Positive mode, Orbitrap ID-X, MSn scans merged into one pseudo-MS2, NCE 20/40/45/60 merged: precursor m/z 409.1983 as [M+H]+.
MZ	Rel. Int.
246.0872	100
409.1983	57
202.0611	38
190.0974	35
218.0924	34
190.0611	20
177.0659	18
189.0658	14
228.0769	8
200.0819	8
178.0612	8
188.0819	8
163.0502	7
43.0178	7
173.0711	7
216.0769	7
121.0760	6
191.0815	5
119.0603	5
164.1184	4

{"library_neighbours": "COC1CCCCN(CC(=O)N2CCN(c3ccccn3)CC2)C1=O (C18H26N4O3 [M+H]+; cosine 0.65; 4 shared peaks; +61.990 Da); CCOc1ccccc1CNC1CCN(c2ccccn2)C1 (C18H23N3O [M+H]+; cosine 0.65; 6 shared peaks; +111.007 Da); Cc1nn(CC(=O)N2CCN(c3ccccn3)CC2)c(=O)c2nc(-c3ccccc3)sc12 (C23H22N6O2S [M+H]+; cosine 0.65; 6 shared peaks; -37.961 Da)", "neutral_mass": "408.1910", "formula": "C21H24N6O3", "fragments": "246.0872 C12H12N3O3+, 228.0769 C12H10N3O2+, 218.0924 C11H12N3O2+, 202.0611 C10H8N3O2+, 200.0819 C11H10N3O+, 190.0974 C10H12N3O+, 190.0611 C9H8N3O2+, 189.0658 C10H9N2O2+", "groups": "amide, pyridine, piperazine, morpholine, furan, pyrimidine", "smiles": "Cc1oc2ncnc(N3CCOCC3)c2c1C(=O)N1CCN(c2ccccn2)CC1", "name": "4-{6-METHYL-5-[4-(PYRIDIN-2-YL)PIPERAZINE-1-CARBONYL]FURO[2,3-D]PYRIMIDIN-4-YL}MORPHOLINE"}
